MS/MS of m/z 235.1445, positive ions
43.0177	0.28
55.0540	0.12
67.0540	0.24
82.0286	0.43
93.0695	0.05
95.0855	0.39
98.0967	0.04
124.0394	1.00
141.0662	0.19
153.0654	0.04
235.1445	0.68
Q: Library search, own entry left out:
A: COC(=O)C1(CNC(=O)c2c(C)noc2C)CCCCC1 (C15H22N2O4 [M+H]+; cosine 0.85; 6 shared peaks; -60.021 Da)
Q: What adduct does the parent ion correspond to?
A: [M+H-H2O]+
Q: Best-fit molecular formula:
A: C13H20N2O3
Q: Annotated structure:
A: Cc1noc(C)c1C(=O)NCC1(CO)CCCC1
Q: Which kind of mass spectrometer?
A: Orbitrap ID-X
Q: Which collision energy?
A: stepped or merged NCE 20/30/60
